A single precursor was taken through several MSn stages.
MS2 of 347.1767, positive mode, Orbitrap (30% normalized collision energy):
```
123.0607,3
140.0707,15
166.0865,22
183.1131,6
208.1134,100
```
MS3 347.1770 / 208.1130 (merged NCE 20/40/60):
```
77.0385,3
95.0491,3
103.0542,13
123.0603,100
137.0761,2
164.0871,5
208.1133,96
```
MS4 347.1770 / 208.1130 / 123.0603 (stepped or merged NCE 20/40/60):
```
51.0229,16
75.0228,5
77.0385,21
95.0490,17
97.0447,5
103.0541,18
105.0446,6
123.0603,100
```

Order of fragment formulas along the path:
C19H24FN2O3+, minus C7H9NO2 gives C12H15FNO+, minus C4H7NO gives C8H8F+
ADDUCT: [M+H]+
FORMULA: C19H23FN2O3
SMILES: COc1cc(C)n(CCNC(=O)CCc2ccc(F)c(C)c2)c(=O)c1
